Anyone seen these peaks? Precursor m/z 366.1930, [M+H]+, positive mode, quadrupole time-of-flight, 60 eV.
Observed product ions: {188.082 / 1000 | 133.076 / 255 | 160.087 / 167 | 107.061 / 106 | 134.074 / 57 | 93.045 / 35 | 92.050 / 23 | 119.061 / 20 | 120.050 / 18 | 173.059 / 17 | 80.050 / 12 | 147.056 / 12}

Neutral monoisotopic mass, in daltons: 365.1852
Ion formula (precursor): C20H24N5O2+
What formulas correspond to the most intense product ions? 188.082 C10H10N3O+; 160.087 C9H10N3+; 133.076 C8H9N2+
Which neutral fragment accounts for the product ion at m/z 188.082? C10H14N2O
MolecularFormula: C20H23N5O2
RDB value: 12
Detected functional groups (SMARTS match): amide; pyridine; piperidine; pyrazole; pyrimidine
SMILES: Cc1cc(C)n2nc(C)c(C(=O)N3CCC(Oc4ccccn4)CC3)c2n1
